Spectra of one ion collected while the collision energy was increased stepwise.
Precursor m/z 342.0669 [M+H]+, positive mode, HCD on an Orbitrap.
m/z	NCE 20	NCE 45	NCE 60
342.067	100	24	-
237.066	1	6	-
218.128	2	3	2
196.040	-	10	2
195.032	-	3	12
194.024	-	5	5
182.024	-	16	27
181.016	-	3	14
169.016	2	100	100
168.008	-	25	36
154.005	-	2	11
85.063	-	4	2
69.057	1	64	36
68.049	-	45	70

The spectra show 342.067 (C14H17ClN3O3S+) as the strongest signal at low energy, with 169.016 (C7H6ClN2O+) taking its place at high energy.
fragments: 195.032 C9H8ClN2O+, 181.016 C8H6ClN2O+, 169.016 C7H6ClN2O+, 154.005 C7H5ClNO+, 69.057 C4H7N+, 68.049 C4H6N+
formula: C14H16ClN3O3S
smiles: O=S(=O)(C1CC1)N1CCN(c2nc3cc(Cl)ccc3o2)CC1
name: 5-chloro-2-[4-(cyclopropanesulfonyl)piperazin-1-yl]-1,3-benzoxazole
